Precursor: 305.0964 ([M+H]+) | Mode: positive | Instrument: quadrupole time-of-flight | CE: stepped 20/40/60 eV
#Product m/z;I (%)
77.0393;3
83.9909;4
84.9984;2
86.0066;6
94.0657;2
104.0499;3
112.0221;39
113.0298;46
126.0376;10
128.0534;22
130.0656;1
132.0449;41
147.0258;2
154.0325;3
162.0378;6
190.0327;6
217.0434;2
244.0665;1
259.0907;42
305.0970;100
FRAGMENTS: 259.0907 C14H15N2OS+; 132.0449 C8H6NO+; 128.0534 C6H10NS+; 113.0298 C5H7NS+; 112.0221 C5H6NS+
DIAGNOSTIC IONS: 77.0393 = phenyl
FORMULA: C15H16N2O3S
SMILES: CC(C)c1ncc(C(=O)Nc2cccc(CC(=O)O)c2)s1
